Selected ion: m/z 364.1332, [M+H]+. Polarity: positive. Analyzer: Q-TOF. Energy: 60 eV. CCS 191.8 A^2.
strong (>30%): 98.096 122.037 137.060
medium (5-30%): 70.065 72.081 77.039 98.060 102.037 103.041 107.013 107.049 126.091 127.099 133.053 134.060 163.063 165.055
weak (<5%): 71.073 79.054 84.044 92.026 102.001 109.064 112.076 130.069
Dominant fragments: 137.060 C8H9O2+; 127.099 C7H13NO+; 107.049 C7H7O+; 98.096 C6H12N+; 98.060 C5H8NO+; 77.039 C6H5+; 72.081 C4H10N+; 70.065 C4H8N+. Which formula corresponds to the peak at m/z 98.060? C5H8NO+. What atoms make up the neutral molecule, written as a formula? C17H21N3O4S. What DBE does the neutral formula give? 9. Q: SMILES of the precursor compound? COc1cc(OC)cc(-c2nnc(SC(C)C(=O)N3CCCC3)o2)c1.
